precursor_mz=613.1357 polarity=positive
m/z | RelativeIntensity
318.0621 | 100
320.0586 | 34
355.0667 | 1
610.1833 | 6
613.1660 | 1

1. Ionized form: [2M+Na]+
2. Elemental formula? C13H14ClN3O3
3. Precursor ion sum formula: C26H28Cl2N6NaO6+
4. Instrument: Bruker timsTOF Pro 2
5. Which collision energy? 20 eV
6. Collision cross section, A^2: 229.0
